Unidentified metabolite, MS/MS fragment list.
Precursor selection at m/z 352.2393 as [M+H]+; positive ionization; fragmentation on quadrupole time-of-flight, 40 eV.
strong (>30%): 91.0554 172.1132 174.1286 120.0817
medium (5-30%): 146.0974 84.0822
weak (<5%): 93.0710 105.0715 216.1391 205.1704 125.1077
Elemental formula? C22H29N3O
Best-matching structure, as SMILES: Cc1ccccc1C(N)C(=O)N(C)C1CCN(Cc2ccccc2)CC1
